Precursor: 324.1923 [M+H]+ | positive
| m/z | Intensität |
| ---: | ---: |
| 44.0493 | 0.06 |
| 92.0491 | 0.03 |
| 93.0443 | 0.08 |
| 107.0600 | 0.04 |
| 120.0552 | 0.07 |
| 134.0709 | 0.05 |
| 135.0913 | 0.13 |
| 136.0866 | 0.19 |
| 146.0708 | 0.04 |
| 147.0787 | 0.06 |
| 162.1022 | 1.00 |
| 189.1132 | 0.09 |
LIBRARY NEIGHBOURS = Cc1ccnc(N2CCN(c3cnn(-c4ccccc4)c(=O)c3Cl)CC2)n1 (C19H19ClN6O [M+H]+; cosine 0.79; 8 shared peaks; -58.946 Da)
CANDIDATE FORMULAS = C14H27F2N3OS (+2.3 ppm), C17H21N7 (-2.5 ppm), C19H24F3N (-3.3 ppm), C15H30ClNO4 (-4.1 ppm), C14H30FN3S2 (-4.6 ppm); 13 CHNOPSFCl formulas within 5 ppm
FORMULA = C17H21N7
PRECURSOR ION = C17H22N7+
RDBE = 11
SMILES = Cc1cc(N2CCN(c3ncncc3C)CC2)n2nc(C)cc2n1
INSTRUMENT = Orbitrap ID-X
COLLISION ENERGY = NCE 60%
